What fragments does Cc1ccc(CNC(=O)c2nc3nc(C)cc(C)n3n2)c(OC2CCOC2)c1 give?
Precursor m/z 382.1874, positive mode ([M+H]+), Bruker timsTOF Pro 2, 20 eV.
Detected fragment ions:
• 69.0336	0.02 "C4H5O+"
• 123.0808	0.37 "C8H11O+"
• 135.0809	0.19 "C9H11O+"
• 145.1017	0.11 "C11H13+"
• 147.0809	0.16 "C10H11O+"
• 149.0965	0.04 "C10H13O+"
• 163.1125	0.09 "C11H15O+"
• 173.0967	0.99 "C12H13O+"
• 191.1074	1.00 "C12H15O2+"
• 192.0889	0.05 "C8H10N5O+"
• 204.0880	0.11 "C9H10N5O+"
• 382.1880	0.24 "C20H24N5O3+"
